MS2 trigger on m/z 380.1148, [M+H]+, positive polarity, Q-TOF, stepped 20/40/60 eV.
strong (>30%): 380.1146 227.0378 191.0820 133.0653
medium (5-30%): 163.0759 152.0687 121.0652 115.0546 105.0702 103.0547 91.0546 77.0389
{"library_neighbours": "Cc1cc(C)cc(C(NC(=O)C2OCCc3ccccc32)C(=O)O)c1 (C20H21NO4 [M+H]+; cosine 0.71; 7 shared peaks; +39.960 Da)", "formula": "C16H20F3NO4S", "fragments": "227.0378 C10H11O4S+; 163.0759 C10H11O2+; 152.0687 C6H9F3N+; 133.0653 C9H9O+; 105.0702 C8H9+", "smiles": "COC(=O)CCc1ccc(S(=O)(=O)N2CCCC(C(F)(F)F)C2)cc1"}
